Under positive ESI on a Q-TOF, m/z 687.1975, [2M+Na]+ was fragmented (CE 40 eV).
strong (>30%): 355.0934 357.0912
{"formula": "C16H17ClN4O2", "precursor_ion": "C32H34Cl2N8NaO4+"}
